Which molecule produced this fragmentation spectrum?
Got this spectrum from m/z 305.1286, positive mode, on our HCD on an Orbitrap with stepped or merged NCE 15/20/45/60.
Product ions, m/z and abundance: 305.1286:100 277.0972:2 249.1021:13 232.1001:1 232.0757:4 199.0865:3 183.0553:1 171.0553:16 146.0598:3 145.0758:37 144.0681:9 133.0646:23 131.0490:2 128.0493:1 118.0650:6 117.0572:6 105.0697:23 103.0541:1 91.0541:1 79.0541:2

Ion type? [M+H]+
Elemental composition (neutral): C19H16N2O2
Common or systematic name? N-(quinolin-3-yl)-3,4-dihydro-2H-1-benzopyran-4-carboxamide
Structural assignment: N(C(=O)C1CCOc2ccccc21)c1cnc2ccccc2c1
